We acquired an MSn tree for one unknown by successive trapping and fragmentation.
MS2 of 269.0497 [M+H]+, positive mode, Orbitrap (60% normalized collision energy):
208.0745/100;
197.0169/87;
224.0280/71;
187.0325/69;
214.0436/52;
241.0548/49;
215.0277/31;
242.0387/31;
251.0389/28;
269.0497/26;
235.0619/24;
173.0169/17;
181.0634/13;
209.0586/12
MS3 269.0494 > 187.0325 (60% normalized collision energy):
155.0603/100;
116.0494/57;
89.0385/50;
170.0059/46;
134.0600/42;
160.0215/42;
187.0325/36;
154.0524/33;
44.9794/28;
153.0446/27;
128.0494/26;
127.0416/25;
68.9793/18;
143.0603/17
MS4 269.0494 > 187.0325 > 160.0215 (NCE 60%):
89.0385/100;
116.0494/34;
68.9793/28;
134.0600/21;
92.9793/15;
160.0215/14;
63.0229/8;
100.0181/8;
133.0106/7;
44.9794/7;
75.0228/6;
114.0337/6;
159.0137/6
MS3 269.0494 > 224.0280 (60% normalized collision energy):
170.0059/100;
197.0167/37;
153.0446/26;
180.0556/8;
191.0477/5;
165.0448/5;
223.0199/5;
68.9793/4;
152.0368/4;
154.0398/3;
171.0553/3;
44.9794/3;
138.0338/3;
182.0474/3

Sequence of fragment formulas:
C13H9N4OS+ -(CH3NO)-> C12H6N3S+
formula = C13H8N4OS
smiles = C1(=Cc2cnc[nH]2)C(=O)Nc2ccc3ncsc3c21
